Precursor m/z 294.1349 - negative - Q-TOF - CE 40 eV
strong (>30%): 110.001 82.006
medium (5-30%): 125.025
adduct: [M-H]-
neutral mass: 295.1420
candidate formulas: C15H21NO5 (+0.7 ppm), C16H25NS2 (-2.3 ppm), C8H19ClFN9 (-4.8 ppm); 19 CHNOPSFCl formulas within 10 ppm
formula: C15H21NO5
fragments: 125.025 C6H5O3-, 110.001 C5H2O3-, 82.006 C4H2O2-
rdbe: 6
smiles: O1C(C)CC(CNC(=O)c2cc(=O)c(OC)co2)CC1C
name: N-[(2,6-dimethyloxan-4-yl)methyl]-5-methoxy-4-oxo-4H-pyran-2-carboxamide
